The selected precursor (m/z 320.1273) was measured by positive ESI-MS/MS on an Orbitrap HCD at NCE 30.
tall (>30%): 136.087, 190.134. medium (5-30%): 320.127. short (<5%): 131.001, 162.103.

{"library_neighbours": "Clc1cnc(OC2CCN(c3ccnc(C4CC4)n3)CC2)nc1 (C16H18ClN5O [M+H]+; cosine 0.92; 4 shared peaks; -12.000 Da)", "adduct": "[M+H]+", "neutral_mass": "319.1200", "candidate_formulas": "C15H18ClN5O (+0.1 ppm), C10H23F2N3O2S2 (+0.2 ppm), C14H18N5O2P (+0.7 ppm), C20H17NO3 (-2.6 ppm); 25 CHNOPSFCl formulas within 5 ppm", "formula": "C15H18ClN5O", "smiles": "Cc1cc(N2CCC(Oc3ncc(Cl)cn3)CC2)nc(C)n1"}
